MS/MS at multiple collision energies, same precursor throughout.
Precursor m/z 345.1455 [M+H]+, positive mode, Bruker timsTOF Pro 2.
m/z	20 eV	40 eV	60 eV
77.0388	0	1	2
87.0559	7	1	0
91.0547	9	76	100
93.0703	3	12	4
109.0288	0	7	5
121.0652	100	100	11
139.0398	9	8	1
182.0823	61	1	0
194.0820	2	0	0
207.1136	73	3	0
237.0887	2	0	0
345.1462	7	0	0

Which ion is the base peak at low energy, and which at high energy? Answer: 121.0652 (C8H9O+) and 91.0547 (C7H7+), respectively.
{"formula": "C18H20N2O5", "smiles": "COc1ccccc1CNC(=O)NCCOc1ccc2c(c1)OCO2", "name": "3-[2-(1,3-dioxaindan-5-yloxy)ethyl]-1-[(2-methoxyphenyl)methyl]urea"}
